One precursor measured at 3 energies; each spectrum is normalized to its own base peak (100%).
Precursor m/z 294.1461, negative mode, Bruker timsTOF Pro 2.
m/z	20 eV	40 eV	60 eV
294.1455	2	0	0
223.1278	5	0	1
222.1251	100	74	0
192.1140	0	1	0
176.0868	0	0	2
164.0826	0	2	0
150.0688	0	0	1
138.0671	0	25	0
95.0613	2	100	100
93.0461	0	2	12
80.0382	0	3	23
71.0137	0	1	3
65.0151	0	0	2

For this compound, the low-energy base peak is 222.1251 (C11H16N3O2-) and the high-energy base peak is 95.0613 (C5H7N2-).
ADDUCT: [M-H]-
FRAGMENTS: 222.1251 C11H16N3O2-; 138.0671 C6H8N3O-; 95.0613 C5H7N2-; 93.0461 C5H5N2-; 80.0382 C4H4N2-
FORMULA: C14H21N3O4
SMILES: CCc1cc(C(=O)N(CCC(=O)O)CC2CCCO2)n[nH]1
